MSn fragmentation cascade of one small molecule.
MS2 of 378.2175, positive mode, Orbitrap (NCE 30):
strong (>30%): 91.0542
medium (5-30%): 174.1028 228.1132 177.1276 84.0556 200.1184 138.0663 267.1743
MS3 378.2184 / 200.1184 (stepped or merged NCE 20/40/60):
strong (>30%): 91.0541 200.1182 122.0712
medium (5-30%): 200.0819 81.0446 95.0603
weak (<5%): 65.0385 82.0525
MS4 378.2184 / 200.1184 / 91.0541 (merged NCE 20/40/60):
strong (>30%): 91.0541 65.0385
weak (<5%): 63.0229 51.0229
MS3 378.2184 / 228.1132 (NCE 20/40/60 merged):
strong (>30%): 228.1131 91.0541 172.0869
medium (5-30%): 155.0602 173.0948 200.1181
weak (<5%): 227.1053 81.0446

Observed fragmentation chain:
C23H28N3O2+, minus C11H14O2 gives C12H14N3+, minus C5H7N3 gives C7H7+
C23H28N3O2+, minus C10H14O gives C13H14N3O+
1. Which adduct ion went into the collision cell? [M+H]+
2. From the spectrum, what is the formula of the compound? C23H27N3O2
3. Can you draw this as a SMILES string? Cc1ccc(C(C)C)c(OC(C)C(=O)Nc2ccnn2Cc2ccccc2)c1
